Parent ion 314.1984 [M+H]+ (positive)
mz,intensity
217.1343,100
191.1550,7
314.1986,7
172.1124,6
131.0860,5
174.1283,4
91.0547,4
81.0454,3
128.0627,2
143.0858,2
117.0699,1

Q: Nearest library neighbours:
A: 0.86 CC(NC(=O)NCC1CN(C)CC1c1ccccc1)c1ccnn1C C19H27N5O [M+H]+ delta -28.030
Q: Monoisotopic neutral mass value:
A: 313.1903
Q: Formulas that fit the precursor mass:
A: C17H23N5O (+2.8 ppm), C11H25F2N5O3 (-4.5 ppm), C16H27NO5 (+7.0 ppm), C14H29F2NO2S (+7.7 ppm), C11H28ClN5O3 (+9.8 ppm); 16 CHNOPSFCl formulas within 10 ppm
Q: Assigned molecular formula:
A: C17H23N5O
Q: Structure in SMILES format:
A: c1(C2CN(C)CC2CNC(=O)NCc2cc[nH]n2)ccccc1
Q: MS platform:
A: Bruker timsTOF Pro 2
Q: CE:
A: 20/40/60 eV combined
Q: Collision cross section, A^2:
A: 176.8
